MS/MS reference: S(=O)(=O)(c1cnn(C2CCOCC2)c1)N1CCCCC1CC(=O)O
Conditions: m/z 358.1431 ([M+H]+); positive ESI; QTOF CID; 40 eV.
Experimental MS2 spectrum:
215.0493 (100, C8H11N2O3S+), 298.1228 (45, C13H20N3O3S+), 130.9913 (14, C3H3N2O2S+), 214.0651 (7, C8H12N3O2S+), 121.0765 (7, C7H9N2+), 164.0385 (3, C5H10NO3S+), 84.0809 (3, C5H10N+), 83.0488 (3, C5H7O+), 95.0605 (2, C5H7N2+)
